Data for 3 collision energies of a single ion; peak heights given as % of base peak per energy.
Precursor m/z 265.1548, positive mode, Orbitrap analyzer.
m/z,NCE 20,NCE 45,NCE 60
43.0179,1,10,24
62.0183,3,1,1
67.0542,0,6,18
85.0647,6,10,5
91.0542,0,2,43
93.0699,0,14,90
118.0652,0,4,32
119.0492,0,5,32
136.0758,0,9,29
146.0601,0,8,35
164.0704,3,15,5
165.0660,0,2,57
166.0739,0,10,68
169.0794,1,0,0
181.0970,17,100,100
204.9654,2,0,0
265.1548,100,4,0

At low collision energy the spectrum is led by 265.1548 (C14H21N2O3+); at high energy, 181.0970 (C9H13N2O2+) takes over.
Adduct: [M+H]+
Fragments: 181.0970 C9H13N2O2+, 166.0739 C8H10N2O2+, 165.0660 C8H9N2O2+, 164.0704 C9H10NO2+, 146.0601 C9H8NO+, 136.0758 C8H10NO+, 119.0492 C8H7O+, 118.0652 C8H8N+
Formula: C14H20N2O3
Smiles: CC(C)c1cc(C(=O)NC2(C)CCOC2)cc(=O)[nH]1
